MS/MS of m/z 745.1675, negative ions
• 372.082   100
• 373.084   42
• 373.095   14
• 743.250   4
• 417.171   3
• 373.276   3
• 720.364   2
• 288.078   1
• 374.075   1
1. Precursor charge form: [2M-H]-
2. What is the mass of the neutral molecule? 373.0885
3. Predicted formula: C21H15N3O2S
4. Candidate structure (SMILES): c1cccc2ncc(NC(=O)c3cccc(NC(=O)c4cccs4)c3)cc12
5. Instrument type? Bruker timsTOF Pro 2
6. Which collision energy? 20 eV
7. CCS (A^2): 271.0
